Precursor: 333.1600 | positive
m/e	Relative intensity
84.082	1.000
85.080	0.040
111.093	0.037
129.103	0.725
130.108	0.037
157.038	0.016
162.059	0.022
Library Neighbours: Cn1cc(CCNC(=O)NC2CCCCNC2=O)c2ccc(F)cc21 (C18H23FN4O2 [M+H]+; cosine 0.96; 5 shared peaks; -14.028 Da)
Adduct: [M+H]+
Candidate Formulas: C13H24N4O4S (+2.7 ppm), C11H26F2N4OS2 (+3.4 ppm), C13H27ClF2N2OS (+8.0 ppm), C8H22F2N8O2S (-8.2 ppm), C13H21FN4O5 (+9.4 ppm); 51 CHNOPSFCl formulas within 10 ppm
Formula: C13H24N4O4S
Fragments: 129.103 C6H13N2O+, 111.093 C6H11N2+, 84.082 C5H10N+
Diagnostic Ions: 84.082 = tetrahydropyridinium (piperidine type)
Smiles: CS(=O)(=O)N1CCC(NC(=O)NC2CCCCNC2=O)CC1
Instrument: Bruker timsTOF Pro 2
Collision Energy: 40 eV
